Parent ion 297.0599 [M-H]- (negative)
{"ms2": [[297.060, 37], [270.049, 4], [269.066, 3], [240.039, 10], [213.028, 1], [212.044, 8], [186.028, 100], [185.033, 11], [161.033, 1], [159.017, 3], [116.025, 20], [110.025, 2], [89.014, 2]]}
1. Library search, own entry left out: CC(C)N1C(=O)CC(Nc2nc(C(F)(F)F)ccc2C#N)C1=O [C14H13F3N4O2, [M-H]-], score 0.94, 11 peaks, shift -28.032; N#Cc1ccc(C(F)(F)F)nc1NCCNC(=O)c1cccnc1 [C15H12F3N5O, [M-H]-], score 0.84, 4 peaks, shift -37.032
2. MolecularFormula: C12H9F3N4O2
3. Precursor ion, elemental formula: C12H8F3N4O2-
4. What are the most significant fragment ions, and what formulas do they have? 270.049 C11H7F3N3O2-; 269.066 C11H8F3N4O-; 240.039 C10H5F3N3O-; 212.044 C9H5F3N3-; 186.028 C7H3F3N3-; 185.033 C8H4F3N2-; 159.017 C6H2F3N2-; 116.025 C6H2N3-
5. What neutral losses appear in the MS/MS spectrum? CHN (hydrogen cyanide) to 270.049, CO (carbon monoxide) to 269.066
6. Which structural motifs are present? imide; nitrile; pyridine; trifluoromethyl
7. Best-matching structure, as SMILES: CN1C(=O)CC(Nc2nc(C(F)(F)F)ccc2C#N)C1=O
8. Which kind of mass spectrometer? Bruker timsTOF Pro 2
9. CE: stepped 20/40/60 eV
10. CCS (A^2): 159.6
